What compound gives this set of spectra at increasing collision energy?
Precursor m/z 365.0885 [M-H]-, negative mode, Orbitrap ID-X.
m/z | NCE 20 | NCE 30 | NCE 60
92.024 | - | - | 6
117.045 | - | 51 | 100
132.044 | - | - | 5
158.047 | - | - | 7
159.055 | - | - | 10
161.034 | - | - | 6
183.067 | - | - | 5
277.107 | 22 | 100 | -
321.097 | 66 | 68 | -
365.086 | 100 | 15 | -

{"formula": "C18H14N4O5", "smiles": "O=C(O)c1ccc(Nc2nccc(Nc3ccc(O)c(C(=O)O)c3)n2)cc1"}
